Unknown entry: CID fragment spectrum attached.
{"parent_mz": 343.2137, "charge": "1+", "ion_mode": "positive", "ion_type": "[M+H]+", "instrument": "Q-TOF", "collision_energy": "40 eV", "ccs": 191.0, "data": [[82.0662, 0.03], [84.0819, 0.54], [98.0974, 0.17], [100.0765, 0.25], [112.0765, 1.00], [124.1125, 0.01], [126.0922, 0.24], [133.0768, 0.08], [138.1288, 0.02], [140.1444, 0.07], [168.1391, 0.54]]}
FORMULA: C19H26N4O2
SMILES: c1(-c2noc(C(CC(C)C)N3CCCCC3=O)n2)cc(C)cc(C)n1
